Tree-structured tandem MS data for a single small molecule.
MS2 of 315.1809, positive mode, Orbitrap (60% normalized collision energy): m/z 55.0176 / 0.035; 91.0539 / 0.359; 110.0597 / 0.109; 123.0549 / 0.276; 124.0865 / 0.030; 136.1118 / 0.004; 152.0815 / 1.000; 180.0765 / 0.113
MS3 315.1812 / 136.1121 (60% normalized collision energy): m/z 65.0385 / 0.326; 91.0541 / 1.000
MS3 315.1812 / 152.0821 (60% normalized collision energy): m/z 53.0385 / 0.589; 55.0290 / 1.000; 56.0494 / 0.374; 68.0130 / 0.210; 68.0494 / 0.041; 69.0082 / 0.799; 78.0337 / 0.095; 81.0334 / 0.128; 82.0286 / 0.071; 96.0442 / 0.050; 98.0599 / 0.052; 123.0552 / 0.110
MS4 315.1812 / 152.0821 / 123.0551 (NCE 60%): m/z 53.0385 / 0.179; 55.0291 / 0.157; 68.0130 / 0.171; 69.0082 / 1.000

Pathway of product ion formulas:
C17H23N4O2+, minus C8H9N3O2 gives C9H14N+
C17H23N4O2+, minus C10H13NO gives C7H10N3O+, minus CH3N gives C6H7N2O+
ADDUCT: [M+H]+
FORMULA: C17H22N4O2
SMILES: c1ccccc1CN(CC)C(=O)Cn1c(N)nc(CC)cc1=O
